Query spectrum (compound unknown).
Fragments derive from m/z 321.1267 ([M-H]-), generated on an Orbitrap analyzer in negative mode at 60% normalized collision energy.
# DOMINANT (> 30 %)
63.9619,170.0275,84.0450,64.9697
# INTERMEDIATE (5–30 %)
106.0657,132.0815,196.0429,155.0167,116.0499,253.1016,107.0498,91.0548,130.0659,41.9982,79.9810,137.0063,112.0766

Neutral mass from [M-H]-: 321.1267 + 1.0073 = 322.1340 Da.
Candidate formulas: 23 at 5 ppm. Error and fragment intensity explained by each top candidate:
C10H23N6O2PS -0.3 ppm, 100%
C11H23ClN6OS -0.9 ppm, 61%
C9H19FN8O2S +1.3 ppm, 100%
C16H22N2O3S -3.5 ppm, 100%
C14H16F2N6O -4.3 ppm, 65%
Rather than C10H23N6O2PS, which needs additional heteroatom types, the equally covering C16H22N2O3S is selected (-3.5 ppm, RDBE 7).
With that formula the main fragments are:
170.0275 C7H8NO2S-, loss of C9H13NO
106.0657 C7H8N-, loss of C9H13NO3S
84.0450 C4H6NO-, loss of C12H15NO2S
64.9697 HO2S-, loss of C16H20N2O
63.9619 O2S-, loss of C16H21N2O
Parts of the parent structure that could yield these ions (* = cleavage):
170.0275 *NS(=O)(=O)c1ccccc1C
84.0450 *N(*)C(=O)C1CC1
Pretty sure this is Cc1ccccc1S(=O)(=O)NC1CCN(C(=O)C2CC2)CC1 - formula checks out as C16H22N2O3S.
